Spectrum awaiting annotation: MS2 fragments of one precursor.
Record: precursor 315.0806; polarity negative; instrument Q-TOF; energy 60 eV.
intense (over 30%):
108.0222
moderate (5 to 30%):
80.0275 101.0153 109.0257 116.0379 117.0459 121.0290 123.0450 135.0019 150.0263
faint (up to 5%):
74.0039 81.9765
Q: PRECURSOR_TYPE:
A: [M-H]-
Q: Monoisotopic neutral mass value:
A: 316.0882
Q: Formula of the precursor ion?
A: C16H15N2O3S-
Q: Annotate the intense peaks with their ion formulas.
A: 135.0019 C6H3N2S-; 123.0450 C7H7O2-; 108.0222 C6H4O2-
Q: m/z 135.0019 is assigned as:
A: C6H3N2S-
Q: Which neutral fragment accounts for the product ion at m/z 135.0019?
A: C10H12O3
Q: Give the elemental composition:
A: C16H16N2O3S
Q: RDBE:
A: 10
Q: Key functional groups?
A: amide, methoxy, nitrile, benzene ring, thiophene
Q: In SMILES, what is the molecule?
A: s1c(CC)cc(C#N)c1NC(=O)COc1cccc(OC)c1
